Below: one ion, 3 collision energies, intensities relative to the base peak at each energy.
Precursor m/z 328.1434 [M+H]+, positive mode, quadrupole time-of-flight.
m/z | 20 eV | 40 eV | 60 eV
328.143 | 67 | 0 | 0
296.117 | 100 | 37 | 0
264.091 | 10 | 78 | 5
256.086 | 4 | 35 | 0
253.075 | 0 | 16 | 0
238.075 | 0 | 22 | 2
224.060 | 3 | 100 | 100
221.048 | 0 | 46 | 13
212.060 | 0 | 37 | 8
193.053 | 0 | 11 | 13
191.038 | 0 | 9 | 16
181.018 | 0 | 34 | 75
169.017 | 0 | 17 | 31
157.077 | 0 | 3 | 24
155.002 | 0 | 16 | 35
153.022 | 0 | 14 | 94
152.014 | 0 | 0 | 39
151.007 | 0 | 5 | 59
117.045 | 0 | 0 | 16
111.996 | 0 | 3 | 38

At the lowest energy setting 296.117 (C14H19ClN3O2+) is the base peak; at the highest, 224.060 (C10H11ClN3O+) is.
{"fragments": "296.117 C14H19ClN3O2+, 264.091 C13H15ClN3O+, 256.086 C11H15ClN3O2+, 253.075 C12H14ClN2O2+, 238.075 C11H13ClN3O+, 224.060 C10H11ClN3O+, 221.048 C11H10ClN2O+, 212.060 C9H11ClN3O+", "formula": "C15H22ClN3O3", "name": "5-chloro-6-[(2S,4S)-4-methoxy-2-(methoxymethyl)pyrrolidin-1-yl]-N,N-dimethylpyridine-3-carboxamide", "smiles": "COCC1CC(OC)CN1c1ncc(C(=O)N(C)C)cc1Cl"}
